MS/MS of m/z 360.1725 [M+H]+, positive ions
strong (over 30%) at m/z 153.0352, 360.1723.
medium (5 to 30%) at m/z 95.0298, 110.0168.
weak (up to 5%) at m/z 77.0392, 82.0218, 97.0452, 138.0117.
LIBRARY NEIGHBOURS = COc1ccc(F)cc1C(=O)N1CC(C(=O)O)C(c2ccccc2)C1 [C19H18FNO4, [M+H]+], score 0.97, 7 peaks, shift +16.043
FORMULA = C19H22FN3O3
FRAGMENTS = 153.0352 C8H6FO2+; 97.0452 C6H6F+; 95.0298 C6H4F+
RDBE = 10
SMILES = CCc1nnc(C23CCCC2CN(C(=O)c2cc(F)ccc2OC)C3)o1
INSTRUMENT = Bruker timsTOF Pro 2
COLLISION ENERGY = 20/40/60 eV combined
CCS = 181.3
